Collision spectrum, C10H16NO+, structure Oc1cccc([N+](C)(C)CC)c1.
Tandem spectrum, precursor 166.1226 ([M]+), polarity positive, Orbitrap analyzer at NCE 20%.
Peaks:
strong (>30%): 166.1226
medium (5-30%): 138.0913 137.0835
weak (<5%): 136.0758
